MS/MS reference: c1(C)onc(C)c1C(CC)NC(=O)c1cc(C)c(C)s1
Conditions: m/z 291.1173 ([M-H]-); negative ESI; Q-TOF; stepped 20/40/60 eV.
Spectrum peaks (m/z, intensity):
70.996	6
96.004	8
96.045	3
111.028	100
154.034	59
291.118	42
CCS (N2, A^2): 175.5
